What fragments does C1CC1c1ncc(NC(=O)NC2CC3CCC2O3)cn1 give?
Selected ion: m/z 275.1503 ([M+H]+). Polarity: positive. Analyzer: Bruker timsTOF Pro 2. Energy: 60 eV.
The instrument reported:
intense	79.029 [C4H3N2+],106.040 [C5H4N3+],108.056 [C5H6N3+],134.035 [C6H4N3O+],162.067 [C8H8N3O+]
moderate	81.045 [C4H5N2+],107.060 [C6H7N2+],109.076 [C6H9N2+]
Ion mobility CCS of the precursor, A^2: 166.6
